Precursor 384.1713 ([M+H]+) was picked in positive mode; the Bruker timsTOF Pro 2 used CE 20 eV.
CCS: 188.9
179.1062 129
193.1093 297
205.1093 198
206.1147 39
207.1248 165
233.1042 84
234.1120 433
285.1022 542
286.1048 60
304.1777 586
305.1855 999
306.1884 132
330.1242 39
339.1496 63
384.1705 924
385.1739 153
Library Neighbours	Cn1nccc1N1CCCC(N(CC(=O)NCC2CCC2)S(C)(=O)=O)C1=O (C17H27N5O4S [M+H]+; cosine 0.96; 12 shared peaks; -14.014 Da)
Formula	C16H25N5O4S
Precursor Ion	C16H26N5O4S+
Fragments	339.1496 C15H23N4O3S+; 305.1855 C15H23N5O2+; 304.1777 C15H22N5O2+; 285.1022 C11H17N4O3S+; 233.1042 C11H13N4O2+; 207.1248 C10H15N4O+; 205.1093 C10H13N4O+; 193.1093 C9H13N4O+
Smiles	C(NC(=O)CN(C1CCCN(c2ccnn2C)C1=O)S(C)(=O)=O)C1CC1
